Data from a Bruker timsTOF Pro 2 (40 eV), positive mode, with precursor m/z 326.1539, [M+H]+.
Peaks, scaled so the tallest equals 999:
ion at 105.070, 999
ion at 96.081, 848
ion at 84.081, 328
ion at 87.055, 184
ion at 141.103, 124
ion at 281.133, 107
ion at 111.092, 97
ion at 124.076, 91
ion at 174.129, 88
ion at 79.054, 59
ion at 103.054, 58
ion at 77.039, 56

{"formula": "C15H23N3O3S", "smiles": "NC(=O)CN1CCC(NS(=O)(=O)CCc2ccccc2)CC1", "name": "2-[4-(2-phenylethanesulfonamido)piperidin-1-yl]acetamide"}
